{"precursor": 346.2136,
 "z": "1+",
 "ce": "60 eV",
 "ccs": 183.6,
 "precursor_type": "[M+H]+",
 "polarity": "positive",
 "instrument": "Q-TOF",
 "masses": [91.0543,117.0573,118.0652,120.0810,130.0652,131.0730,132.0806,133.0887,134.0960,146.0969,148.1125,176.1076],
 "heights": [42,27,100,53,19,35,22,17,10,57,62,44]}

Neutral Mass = 345.2052
Diagnostic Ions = 91.0543 = benzyl/tropylium
Formula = C19H27N3O3
Groups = aniline nitrogen, urea, benzene ring, morpholine
Smiles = O=C(NCc1ccccc1N1CCOCC1)NC1CCOC1C1CC1
